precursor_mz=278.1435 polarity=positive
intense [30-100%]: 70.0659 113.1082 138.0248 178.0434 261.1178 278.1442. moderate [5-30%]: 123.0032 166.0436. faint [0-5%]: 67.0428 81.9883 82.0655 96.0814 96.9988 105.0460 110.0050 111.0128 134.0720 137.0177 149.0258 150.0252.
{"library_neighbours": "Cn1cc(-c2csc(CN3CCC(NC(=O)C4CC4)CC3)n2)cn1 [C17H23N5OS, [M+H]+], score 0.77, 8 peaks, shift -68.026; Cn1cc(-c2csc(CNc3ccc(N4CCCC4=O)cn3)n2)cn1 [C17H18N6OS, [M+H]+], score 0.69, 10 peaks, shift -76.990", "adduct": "[M+H]+", "formula": "C13H19N5S", "precursor_ion": "C13H20N5S+", "neutral_losses": "H3N (ammonia) to 261.1178", "groups": "primary amine; tertiary amine; piperidine; pyrazole; thiazole", "smiles": "C1CN(Cc2nc(-c3cnn(C)c3)cs2)CCC1N", "name": "1-{[4-(1-methyl-1H-pyrazol-4-yl)-1,3-thiazol-2-yl]methyl}piperidin-4-amine", "instrument": "Bruker timsTOF Pro 2", "collision_energy": "stepped 20/40/60 eV", "ccs": "168.4"}
